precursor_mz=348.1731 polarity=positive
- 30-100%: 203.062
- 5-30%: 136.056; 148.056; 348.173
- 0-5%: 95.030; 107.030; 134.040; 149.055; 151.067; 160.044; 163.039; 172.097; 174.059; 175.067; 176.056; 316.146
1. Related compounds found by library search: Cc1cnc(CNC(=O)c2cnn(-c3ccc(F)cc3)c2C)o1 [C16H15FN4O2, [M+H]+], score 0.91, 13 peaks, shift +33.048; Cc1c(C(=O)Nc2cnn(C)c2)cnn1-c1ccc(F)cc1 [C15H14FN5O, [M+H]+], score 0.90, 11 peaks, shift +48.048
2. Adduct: [M+H]+
3. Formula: C18H22FN3O3
4. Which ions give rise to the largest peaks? 316.146 C17H19FN3O2+; 203.062 C11H8FN2O+; 175.067 C10H8FN2+; 95.030 C6H4F+
5. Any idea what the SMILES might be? COCC1CC(OC)CN1C(=O)c1cnn(-c2ccc(F)cc2)c1C
6. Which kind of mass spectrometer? Bruker timsTOF Pro 2
7. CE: 20/40/60 eV combined
8. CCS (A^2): 184.1
